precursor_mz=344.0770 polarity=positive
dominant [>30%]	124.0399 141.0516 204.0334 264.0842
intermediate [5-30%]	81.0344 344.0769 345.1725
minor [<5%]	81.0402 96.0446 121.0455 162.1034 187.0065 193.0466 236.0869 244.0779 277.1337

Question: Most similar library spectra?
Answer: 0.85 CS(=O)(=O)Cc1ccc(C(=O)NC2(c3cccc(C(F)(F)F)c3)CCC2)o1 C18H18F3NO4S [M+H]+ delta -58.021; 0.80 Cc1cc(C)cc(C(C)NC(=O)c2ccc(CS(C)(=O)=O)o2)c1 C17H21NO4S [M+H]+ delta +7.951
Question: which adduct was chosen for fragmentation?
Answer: [M+H]+
Question: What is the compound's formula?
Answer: C15H15F2NO4S
Question: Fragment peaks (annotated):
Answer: 204.0334 C7H10NO4S+, 187.0065 C7H7O4S+, 141.0516 C8H7F2+
Question: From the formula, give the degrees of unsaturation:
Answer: 8
Question: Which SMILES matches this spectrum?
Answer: CC(NC(=O)c1ccc(CS(C)(=O)=O)o1)c1ccc(F)c(F)c1
Question: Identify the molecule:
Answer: N-[1-(3,4-difluorophenyl)ethyl]-5-(methanesulfonylmethyl)furan-2-carboxamide
Question: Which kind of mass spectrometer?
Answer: Bruker timsTOF Pro 2
Question: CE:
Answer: 20 eV
Question: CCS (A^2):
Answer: 177.7
